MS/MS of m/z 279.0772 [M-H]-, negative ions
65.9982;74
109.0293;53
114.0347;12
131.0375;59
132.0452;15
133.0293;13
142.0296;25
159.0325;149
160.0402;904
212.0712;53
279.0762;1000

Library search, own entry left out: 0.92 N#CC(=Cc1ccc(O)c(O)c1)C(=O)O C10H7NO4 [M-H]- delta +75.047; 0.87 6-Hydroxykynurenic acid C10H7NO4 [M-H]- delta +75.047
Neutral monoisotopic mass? 280.0848
MolecularFormula: C16H12N2O3
Fragment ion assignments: 160.0402 C9H6NO2-, 159.0325 C9H5NO2-, 131.0375 C8H5NO-
Double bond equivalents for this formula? 12
Translate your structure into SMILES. N#CC(=Cc1ccc(O)c(O)c1)C(=O)Nc1ccccc1
Instrument: Orbitrap ID-X
Energy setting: stepped or merged NCE 20/30/60
